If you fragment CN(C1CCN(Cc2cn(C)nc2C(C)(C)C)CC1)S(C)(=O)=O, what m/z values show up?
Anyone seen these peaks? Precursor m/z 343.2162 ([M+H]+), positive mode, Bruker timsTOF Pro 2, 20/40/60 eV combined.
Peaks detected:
+++ (> 30 %): 151.124 [C9H15N2+] | ++ (5–30 %): 97.077 [C5H9N2+]	109.077 [C6H9N2+]
